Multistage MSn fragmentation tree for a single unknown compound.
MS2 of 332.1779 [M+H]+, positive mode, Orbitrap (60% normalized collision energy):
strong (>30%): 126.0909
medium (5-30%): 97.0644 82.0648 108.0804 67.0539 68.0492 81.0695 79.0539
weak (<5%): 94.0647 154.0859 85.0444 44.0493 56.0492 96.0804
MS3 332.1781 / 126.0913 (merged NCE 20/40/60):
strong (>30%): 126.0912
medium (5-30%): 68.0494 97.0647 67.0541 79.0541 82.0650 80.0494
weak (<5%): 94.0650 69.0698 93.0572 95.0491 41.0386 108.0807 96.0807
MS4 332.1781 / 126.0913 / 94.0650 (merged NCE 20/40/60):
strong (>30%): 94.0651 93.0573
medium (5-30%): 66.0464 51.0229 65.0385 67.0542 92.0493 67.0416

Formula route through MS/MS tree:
C15H24F2N3O3+, minus C8H12F2N2O2 gives C7H12NO+, minus CH4O gives C6H8N+
Formula: C15H23F2N3O3
Smiles: FC1(F)CCC(NC(=O)N2CC3COCCC3(C(=O)NC)C2)C1
